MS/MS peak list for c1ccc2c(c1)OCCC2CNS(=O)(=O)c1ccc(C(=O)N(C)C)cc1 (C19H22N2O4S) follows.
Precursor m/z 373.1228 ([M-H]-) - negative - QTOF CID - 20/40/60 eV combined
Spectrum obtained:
tall [above 30% of base peak]: 373.1221; 227.0496; 163.0873
medium [5-30%]: 148.0766; 212.0382; 164.0711; 133.0654
CCS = 198.4
